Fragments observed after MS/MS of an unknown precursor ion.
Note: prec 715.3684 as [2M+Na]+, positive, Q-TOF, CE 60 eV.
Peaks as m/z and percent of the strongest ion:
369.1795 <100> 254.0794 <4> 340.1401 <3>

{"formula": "C19H26N2O4", "smiles": "CCOc1cccc2cc(C(C)NC(=O)NC3CCOC(C)C3)oc12"}
